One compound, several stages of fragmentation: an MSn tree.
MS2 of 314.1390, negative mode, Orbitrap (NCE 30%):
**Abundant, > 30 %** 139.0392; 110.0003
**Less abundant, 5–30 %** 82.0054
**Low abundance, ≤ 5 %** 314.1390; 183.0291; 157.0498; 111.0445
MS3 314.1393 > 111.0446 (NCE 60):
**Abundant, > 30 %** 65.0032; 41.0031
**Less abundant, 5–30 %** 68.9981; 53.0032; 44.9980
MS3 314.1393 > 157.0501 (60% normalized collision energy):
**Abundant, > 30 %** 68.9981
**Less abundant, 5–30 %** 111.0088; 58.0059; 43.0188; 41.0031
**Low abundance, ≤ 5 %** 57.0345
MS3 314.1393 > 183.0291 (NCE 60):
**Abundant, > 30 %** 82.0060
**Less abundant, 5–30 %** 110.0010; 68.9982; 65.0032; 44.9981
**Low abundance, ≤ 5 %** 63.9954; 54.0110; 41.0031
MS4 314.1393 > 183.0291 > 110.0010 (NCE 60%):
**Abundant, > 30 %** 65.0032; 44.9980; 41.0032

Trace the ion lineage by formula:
C18H20NO4- -(C12H13NO2)-> C6H7O2-
1. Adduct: [M-H]-
2. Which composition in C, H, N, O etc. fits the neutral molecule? C18H21NO4
3. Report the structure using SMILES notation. o1cc(OCC)c(=O)cc1C(=O)Nc1ccc(CCCC)cc1
